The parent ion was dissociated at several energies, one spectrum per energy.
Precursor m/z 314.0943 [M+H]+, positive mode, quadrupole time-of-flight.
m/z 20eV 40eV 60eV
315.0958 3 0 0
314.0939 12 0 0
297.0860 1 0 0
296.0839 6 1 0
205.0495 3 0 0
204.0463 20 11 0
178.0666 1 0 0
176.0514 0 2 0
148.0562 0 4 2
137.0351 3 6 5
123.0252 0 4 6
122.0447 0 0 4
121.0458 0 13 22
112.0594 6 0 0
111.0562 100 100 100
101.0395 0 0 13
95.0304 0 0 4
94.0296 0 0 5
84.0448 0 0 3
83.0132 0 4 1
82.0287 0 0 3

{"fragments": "204.0463 C11H7FNO2+", "formula": "C16H12FN3O3", "smiles": "O=C(Cc1coc(-c2ccc(F)cc2)n1)Nc1cnccc1O"}
